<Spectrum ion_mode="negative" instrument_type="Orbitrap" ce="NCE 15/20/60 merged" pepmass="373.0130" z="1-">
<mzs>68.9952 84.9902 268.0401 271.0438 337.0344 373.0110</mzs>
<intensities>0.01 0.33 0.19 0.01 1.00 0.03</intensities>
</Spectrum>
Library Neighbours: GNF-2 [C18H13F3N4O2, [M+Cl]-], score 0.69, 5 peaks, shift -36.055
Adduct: [M+Cl]-
Neutral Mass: 338.0434
Candidate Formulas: C16H10ClF3N2O (+0.7 ppm), C13H7N8O2P (+1.9 ppm), C10H12ClFN4O6 (+1.9 ppm); 62 CHNOPSFCl formulas within 5 ppm
Formula: C16H10ClF3N2O
Fragments: 337.0344 C16H9ClF3N2O-; 84.9902 CF3O-
Rdbe: 11
Class: Aminoquinolines and derivatives
Groups: aniline nitrogen; benzene ring; pyridine; trifluoromethyl; aryl chloride
Smiles: FC(F)(F)Oc1ccc(Nc2ccc3cccc(Cl)c3n2)cc1
